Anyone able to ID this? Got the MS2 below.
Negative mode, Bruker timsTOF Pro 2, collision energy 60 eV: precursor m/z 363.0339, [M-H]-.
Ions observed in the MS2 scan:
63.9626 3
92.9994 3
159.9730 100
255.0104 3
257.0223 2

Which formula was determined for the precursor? C14H17Cl2N2O3S-. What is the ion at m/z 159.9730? C6H4Cl2N-. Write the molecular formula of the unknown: C14H18Cl2N2O3S. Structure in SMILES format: S(C)(=O)(=O)CCN1CCCC1C(=O)Nc1cc(Cl)cc(Cl)c1.
